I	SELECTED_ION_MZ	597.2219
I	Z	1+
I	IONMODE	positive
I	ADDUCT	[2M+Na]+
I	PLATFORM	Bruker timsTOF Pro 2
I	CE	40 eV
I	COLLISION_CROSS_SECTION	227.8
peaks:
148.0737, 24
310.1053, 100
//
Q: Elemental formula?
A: C16H17NO4
Q: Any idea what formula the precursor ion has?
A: C32H34N2NaO8+
Q: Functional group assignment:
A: carboxylic acid, amide, benzene ring, furan
Q: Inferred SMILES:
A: CC(CN(C(=O)c1coc2ccccc12)C1CC1)C(=O)O
